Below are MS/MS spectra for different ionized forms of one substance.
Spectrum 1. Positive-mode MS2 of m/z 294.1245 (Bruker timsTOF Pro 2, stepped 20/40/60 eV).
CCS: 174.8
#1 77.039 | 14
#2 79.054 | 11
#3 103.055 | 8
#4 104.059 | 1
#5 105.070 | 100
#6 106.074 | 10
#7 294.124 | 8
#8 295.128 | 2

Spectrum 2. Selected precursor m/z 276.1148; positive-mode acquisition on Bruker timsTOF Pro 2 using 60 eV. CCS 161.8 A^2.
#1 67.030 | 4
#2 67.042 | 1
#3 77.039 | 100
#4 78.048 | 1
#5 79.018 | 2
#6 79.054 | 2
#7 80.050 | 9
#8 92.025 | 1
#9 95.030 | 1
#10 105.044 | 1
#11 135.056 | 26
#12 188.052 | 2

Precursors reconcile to 293.1172 from 294.1245 as [M+H]+, 293.1181 from 276.1148 as [M+H-H2O]+.
Formula: C17H15N3O2
Fragments: from the [M+H-H2O]+ precursor, 77.039 C6H5+
Smiles: Cc1cccc(CNC(=O)c2nc3ccccc3c(=O)[nH]2)c1
